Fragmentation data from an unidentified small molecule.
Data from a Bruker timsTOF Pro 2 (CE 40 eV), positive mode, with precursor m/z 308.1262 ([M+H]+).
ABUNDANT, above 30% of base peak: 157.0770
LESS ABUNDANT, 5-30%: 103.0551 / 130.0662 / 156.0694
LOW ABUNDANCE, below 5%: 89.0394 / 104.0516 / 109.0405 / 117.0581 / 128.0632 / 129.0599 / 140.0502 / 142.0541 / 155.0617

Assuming [M+H]+, what neutral mass results? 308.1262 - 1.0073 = 307.1189 Da.
40 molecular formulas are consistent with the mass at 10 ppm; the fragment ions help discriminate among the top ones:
C12H14FN7O2 -1.2 ppm, 100%
C15H13N7O +2.5 ppm, 98%
C13H18N5O2P -2.9 ppm, 98%
C14H18ClN5O -3.5 ppm, 98%
C14H17N3O5 +6.8 ppm, 98%
In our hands C15H13N7O and C12H14FN7O2 covered the product ions equally; we went with C15H13N7O (+2.5 ppm, RDBE 13).
Product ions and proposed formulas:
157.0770 C10H9N2+, loss of C5H5N5O
156.0694 C10H8N2+, loss of C5H6N5O
155.0617 C10H7N2+, loss of C5H7N5O
89.0394 C7H5+, loss of C8H9N7O
Which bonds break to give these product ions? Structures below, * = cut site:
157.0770 *Cc1cccc(-n2cccn2)c1
156.0694 *Cc1cccc(-n2cccn2)c1
155.0617 *Cc1cccc(-n2cccn2)c1
89.0394 *Cc1cccc(*)c1
Our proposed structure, Cn1ncc2c(=O)n(Cc3cccc(-n4cccn4)c3)nnc21, matches the formula C15H13N7O.
